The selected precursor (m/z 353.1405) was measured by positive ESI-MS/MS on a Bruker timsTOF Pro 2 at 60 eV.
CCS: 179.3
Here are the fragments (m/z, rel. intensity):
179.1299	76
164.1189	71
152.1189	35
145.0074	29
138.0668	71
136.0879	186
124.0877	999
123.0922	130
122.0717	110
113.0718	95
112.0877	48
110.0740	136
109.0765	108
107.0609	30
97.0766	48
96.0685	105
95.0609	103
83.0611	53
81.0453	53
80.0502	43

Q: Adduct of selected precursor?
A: [M+H]+
Q: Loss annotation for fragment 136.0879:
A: C7H11N3O3S
Q: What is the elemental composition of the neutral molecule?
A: C14H20N6O3S
Q: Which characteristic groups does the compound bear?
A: lactam; sulfonamide; pyrazole
Q: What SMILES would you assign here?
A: O=C1C(NS(=O)(=O)c2ccnn2C)CCCN1c1cc(C)nn1C
